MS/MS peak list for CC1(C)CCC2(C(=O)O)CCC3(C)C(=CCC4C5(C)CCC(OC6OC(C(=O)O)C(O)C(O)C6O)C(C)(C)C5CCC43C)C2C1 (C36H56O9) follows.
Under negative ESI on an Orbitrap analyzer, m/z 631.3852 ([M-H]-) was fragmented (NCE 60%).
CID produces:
55.018:61 57.034:204 59.013:90 71.013:127 72.992:73 75.008:972 83.013:57 85.029:999 87.008:61 95.013:132 99.008:74 112.016:53 113.024:502 115.003:40 117.019:43 455.352:126
